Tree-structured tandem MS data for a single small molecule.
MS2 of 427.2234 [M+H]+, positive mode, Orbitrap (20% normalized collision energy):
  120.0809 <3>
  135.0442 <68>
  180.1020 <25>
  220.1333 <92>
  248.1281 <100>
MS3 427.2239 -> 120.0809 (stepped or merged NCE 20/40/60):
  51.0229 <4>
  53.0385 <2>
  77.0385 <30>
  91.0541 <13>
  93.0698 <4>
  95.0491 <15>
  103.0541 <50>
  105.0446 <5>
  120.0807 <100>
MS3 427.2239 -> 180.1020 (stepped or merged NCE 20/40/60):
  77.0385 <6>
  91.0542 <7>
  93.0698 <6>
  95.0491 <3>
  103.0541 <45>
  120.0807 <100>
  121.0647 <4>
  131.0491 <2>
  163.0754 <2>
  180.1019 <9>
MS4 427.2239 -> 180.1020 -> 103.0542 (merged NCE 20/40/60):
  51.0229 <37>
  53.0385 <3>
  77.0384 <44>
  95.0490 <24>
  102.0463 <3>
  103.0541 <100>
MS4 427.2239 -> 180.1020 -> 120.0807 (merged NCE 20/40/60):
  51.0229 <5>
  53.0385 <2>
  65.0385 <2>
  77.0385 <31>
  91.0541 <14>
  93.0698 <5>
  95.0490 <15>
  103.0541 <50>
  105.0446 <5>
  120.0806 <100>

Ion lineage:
C24H31N2O5+ -(C16H21NO5)-> C8H10N+
C24H31N2O5+ -(C14H17NO3)-> C10H14NO2+ -(C2H7NO2)-> C8H7+
C24H31N2O5+ -(C14H17NO3)-> C10H14NO2+ -(C2H4O2)-> C8H10N+
MolecularFormula: C24H30N2O5
Canonical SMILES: COC(=O)C(Cc1ccccc1)NC(=O)C(CC(C)C)NC(=O)c1ccc(OC)cc1
